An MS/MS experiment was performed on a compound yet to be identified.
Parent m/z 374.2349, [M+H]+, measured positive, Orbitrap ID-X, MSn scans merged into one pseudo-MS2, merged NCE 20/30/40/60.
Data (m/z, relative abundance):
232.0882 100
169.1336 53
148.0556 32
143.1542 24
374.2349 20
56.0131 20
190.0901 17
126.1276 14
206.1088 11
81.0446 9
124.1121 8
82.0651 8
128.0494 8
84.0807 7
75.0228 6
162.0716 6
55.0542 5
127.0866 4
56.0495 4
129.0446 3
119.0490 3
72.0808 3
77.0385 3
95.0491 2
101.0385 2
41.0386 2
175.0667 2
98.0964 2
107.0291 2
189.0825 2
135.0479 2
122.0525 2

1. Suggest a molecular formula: C20H28FN5O
2. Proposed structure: CCCN1CCC(CNC(=O)NCc2ccc(-n3ccnc3C)c(F)c2)C1
